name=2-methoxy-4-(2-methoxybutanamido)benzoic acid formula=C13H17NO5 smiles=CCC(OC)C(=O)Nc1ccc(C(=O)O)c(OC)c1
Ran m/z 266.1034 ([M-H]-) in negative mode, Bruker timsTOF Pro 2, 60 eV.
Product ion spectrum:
# ABUNDANT (30-100%)
107.0382 [C6H5NO-] 134.0248 [C7H4NO2-]
# LESS ABUNDANT (5-30%)
91.0189 [C6H3O-]
# LOW ABUNDANCE (0-5%)
108.0455 [C6H6NO-] 160.0407 [C9H6NO2-] 174.0550 [C10H8NO2-]
